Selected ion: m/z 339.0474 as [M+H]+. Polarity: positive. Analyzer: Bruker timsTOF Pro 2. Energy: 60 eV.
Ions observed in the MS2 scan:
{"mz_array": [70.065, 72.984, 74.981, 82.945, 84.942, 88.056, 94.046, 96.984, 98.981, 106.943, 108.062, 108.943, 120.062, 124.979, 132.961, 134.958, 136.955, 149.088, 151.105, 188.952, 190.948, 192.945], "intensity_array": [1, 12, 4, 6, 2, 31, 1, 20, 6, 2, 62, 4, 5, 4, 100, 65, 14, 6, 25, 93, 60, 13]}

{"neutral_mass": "338.0400", "fragments": "188.952 C7H3Cl2O2+; 151.105 C6H13F2N2+; 149.088 C6H11F2N2+; 124.979 C6H2ClO+; 120.062 C5H8F2N+; 108.062 C4H8F2N+; 96.984 C5H2Cl+; 88.056 C4H7FN+", "formula": "C13H14Cl2F2N2O2", "rdbe": "6", "groups": "amide; phenol; tertiary amine; benzene ring; piperazine; aryl chloride", "smiles": "O=C(c1c(O)cc(Cl)cc1Cl)N1CCN(CC(F)F)CC1"}
